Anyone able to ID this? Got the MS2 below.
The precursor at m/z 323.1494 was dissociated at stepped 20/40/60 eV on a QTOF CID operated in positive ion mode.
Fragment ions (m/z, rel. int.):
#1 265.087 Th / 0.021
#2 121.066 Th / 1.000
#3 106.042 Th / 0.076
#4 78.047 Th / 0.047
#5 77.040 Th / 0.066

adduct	[M+H]+
precursor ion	C18H19N4O2+
diagnostic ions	121.066 = methoxybenzyl, 77.040 = phenyl
formula	C18H18N4O2
rdbe	12
groups	amide; methoxy; benzene ring; imidazole; pyrimidine
smiles	C=CCN(Cc1ccc(OC)cc1)C(=O)c1cn2cccnc2n1
